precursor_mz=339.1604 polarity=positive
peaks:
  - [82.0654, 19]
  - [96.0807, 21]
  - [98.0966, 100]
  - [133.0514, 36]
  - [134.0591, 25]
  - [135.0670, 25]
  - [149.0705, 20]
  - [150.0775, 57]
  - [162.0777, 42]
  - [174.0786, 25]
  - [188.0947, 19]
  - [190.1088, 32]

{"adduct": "[M+H]+", "neutral_mass": "338.1525", "formula": "C14H22N6O2S", "fragments": "190.1088 C9H12N5+, 162.0777 C7H8N5+, 150.0775 C6H8N5+, 133.0514 C6H5N4+, 98.0966 C6H12N+", "name": "N-{[1-(ethanesulfonyl)piperidin-4-yl]methyl}-1-methyl-1H-pyrazolo[3,4-d]pyrimidin-4-amine", "smiles": "CCS(=O)(=O)N1CCC(CNc2ncnc3c2cnn3C)CC1", "instrument": "Bruker timsTOF Pro 2", "collision_energy": "60 eV", "ccs": "173.2"}
